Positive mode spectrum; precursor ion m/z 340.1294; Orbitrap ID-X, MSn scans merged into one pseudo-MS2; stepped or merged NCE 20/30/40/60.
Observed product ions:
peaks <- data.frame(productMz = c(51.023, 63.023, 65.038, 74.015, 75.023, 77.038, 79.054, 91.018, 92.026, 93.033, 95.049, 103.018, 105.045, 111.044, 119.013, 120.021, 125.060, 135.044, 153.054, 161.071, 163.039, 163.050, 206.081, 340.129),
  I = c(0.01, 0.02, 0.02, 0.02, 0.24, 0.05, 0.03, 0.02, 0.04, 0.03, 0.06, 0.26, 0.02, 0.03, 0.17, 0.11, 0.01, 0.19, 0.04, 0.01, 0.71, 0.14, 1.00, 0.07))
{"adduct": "[M+H]+", "neutral_mass": "339.1219", "formula": "C18H17N3O4", "rdbe": "12", "groups": "ester; amide; methoxy; benzene ring; furan; pyrazole", "smiles": "COC(=O)c1ccc(C(=O)NCCn2cc(-c3ccco3)cn2)cc1"}
